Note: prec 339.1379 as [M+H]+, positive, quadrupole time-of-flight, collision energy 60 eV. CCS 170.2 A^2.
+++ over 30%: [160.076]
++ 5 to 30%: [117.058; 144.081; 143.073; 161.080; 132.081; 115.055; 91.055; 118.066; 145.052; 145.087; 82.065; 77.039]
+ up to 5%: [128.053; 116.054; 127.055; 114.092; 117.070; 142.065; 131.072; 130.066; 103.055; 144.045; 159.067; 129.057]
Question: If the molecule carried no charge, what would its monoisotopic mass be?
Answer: 338.1300
Question: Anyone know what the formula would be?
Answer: C16H22N2O4S
Question: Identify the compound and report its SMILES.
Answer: COC1CC(CO)N(S(=O)(=O)c2c(C)n(C)c3ccccc23)C1
